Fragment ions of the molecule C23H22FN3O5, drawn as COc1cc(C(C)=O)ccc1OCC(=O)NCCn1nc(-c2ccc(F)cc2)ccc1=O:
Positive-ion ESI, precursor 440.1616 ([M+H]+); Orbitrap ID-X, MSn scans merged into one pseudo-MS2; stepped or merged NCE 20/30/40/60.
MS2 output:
85.0521 787
137.0597 129
179.0702 118
191.0615 102
208.0968 163
217.0772 999
250.1074 707
440.1615 242
